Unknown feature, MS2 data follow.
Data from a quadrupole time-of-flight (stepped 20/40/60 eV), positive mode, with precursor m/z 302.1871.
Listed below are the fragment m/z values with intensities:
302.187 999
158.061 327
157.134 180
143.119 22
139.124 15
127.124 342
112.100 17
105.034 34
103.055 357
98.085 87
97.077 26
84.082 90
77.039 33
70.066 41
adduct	[M+H]+
neutral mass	301.1790
precursor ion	C17H24N3O2+
fragments	158.061 C10H8NO+; 157.134 C8H17N2O+; 127.124 C7H15N2+; 98.085 C5H10N2+; 84.082 C5H10N+
diagnostic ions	77.039 = phenyl
formula	C17H23N3O2
rdbe	8
groups	alcohol, tertiary amine, benzene ring, piperazine
smiles	OCCCN1CCN(Cc2nc(-c3ccccc3)co2)CC1
